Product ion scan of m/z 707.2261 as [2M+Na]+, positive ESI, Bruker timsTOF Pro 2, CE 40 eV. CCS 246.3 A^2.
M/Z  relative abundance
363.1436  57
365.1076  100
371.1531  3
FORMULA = C19H16F2N2O2
